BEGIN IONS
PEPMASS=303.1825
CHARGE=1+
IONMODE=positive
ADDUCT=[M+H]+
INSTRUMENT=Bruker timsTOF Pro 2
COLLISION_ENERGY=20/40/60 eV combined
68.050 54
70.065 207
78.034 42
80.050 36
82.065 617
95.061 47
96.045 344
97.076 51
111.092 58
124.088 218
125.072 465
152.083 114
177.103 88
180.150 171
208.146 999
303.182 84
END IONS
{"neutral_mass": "302.1743", "precursor_ion": "C16H23N4O2+", "fragments": "208.146 C11H18N3O+, 125.072 C6H9N2O+, 82.065 C5H8N+", "formula": "C16H22N4O2", "groups": "tertiary amine, pyridine, pyrrolidine", "smiles": "CC(C)Cc1noc(CN2CCC(Oc3ccncc3)C2)n1"}
